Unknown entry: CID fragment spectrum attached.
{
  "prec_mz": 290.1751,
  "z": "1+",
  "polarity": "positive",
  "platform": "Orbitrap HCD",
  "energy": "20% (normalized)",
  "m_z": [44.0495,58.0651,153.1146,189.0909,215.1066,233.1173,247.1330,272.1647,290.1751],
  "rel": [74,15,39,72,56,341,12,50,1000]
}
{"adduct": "[M+H]+", "neutral_mass": "289.1678", "precursor_ion": "C17H24NO3+", "fragments": "272.1647 C17H22NO2+; 233.1173 C14H17O3+; 215.1066 C14H15O2+; 189.0909 C12H13O2+; 153.1146 C9H15NO+; 44.0495 C2H6N+", "neutral_losses": "H2O (water) to 272.1647", "formula": "C17H23NO3", "rdbe": "7", "class": "Alkaloids and derivatives / Amaryllidaceae alkaloids", "np_class": "Alkaloids > Tyrosine alkaloids > Amarylidaceae alkaloids", "groups": "alcohol; methoxy; tertiary amine; benzene ring", "name": "Lycoramine", "smiles": "COc1ccc2c3c1OC1CC(O)CCC31CCN(C)C2", "reported_from": "Lycoris sanguinea, Lycoris radiata, Lycoris guangxiensis, Lycoris longituba and others"}
